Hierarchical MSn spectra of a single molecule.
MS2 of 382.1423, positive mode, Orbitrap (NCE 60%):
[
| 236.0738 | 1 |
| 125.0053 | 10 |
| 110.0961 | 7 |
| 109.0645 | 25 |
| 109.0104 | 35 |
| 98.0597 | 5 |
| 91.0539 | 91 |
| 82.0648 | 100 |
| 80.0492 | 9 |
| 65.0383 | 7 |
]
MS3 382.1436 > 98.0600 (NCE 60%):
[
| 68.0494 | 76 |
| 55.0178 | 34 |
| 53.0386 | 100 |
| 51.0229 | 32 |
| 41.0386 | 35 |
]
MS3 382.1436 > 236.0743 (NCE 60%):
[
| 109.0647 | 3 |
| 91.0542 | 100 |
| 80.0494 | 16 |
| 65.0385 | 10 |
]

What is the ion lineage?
C17H24N3O5S+ -(C12H16N2O4S)-> C5H8NO+
C17H24N3O5S+ -(C5H10N2O3)-> C12H14NO2S+
1. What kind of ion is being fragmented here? [M+H]+
2. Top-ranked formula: C17H23N3O5S
3. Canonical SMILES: COCc1ccccc1S(=O)(=O)N1CCC(C2(C)NC(=O)NC2=O)CC1
